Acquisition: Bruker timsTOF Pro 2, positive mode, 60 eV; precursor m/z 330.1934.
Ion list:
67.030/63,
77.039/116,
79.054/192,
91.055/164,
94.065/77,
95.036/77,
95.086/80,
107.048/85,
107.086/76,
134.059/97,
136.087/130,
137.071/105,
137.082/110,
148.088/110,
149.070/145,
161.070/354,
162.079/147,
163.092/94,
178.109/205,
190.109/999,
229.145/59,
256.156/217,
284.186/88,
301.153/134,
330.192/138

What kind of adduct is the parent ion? [M+H]+
What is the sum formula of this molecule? C17H23N5O2
Structure, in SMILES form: CCCc1cc(N2CC3CCCCC3(C(=O)O)C2)n2ncnc2n1
